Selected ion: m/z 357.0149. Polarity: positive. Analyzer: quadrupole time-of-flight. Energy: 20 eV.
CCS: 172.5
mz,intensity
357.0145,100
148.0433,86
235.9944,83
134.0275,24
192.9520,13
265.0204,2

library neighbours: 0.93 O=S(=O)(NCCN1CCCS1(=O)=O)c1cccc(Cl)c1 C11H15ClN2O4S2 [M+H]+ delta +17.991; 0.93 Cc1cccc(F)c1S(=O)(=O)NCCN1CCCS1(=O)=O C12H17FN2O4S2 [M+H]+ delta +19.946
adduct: [M+H]+
neutral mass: 356.0068
candidate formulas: C14H7F3N2O4S (-0.7 ppm), C11H14ClFN2O4S2 (+2.4 ppm), C10H14FN2O5PS2 (+2.9 ppm), C8H14F2O9S2 (+8.1 ppm), C8H16Cl2FN2O6P (-8.7 ppm); 168 CHNOPSFCl formulas within 10 ppm
formula: C11H14ClFN2O4S2
precursor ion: C11H15ClFN2O4S2+
fragments: 235.9944 C8H8ClFNO2S+; 192.9520 C6H3ClFO2S+; 148.0433 C5H10NO2S+; 134.0275 C4H8NO2S+
smiles: O=S(=O)(NCCN1CCCS1(=O)=O)c1cccc(Cl)c1F
